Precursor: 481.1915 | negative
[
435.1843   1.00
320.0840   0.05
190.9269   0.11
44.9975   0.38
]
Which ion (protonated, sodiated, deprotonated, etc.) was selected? [M+HCOO]-. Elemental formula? C24H28N4O2S. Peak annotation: 435.1843 C24H27N4O2S-. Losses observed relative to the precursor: CH2O2 (formic acid from the adduct) to 435.1843. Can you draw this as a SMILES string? c1cc(C(=O)NCc2ccc(C)cc2)ccc1-n1ccnc1SCC(=O)NC(C)(C)C. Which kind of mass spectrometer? Orbitrap ID-X. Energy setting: NCE 15%.
